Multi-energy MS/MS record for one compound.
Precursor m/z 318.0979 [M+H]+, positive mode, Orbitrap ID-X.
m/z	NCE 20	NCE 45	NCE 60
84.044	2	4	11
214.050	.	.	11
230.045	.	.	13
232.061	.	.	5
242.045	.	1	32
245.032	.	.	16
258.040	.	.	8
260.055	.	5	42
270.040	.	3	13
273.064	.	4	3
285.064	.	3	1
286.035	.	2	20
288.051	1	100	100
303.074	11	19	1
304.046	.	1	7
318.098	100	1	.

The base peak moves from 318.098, C16H16NO6+, at the lowest energy to 288.051, C14H10NO6+, at the highest.
What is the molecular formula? C16H15NO6. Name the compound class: Quinolines and derivatives / Benzoquinolines. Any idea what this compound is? buxifoliadine-H. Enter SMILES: COc1c(O)ccc2c(=O)c3c(O)cc(O)c(OC)c3n(C)c12. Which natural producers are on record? Atalantia buxifolia.
